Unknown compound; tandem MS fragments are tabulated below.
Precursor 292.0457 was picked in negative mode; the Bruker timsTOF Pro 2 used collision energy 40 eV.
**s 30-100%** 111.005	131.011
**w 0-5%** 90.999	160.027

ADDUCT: [M-H]-
FORMULA: C12H6F3N5O
SMILES: c1(F)cc(F)cc(F)c1C(=O)Nc1ccnc2ncnn12
NAME: 2,4,6-trifluoro-N-{[1,2,4]triazolo[1,5-a]pyrimidin-7-yl}benzamide
